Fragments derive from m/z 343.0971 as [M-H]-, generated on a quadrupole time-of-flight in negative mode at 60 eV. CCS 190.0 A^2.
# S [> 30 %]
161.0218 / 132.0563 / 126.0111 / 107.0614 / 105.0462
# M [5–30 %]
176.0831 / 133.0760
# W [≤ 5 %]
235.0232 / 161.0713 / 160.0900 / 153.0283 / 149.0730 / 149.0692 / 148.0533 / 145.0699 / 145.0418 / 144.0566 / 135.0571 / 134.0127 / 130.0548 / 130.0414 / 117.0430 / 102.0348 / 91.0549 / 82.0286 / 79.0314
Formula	C17H17ClN4O2
Precursor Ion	C17H16ClN4O2-
Smiles	O=C(NC1CCN(c2cccc(Cl)c2)C1=O)c1n[nH]c2c1CCC2
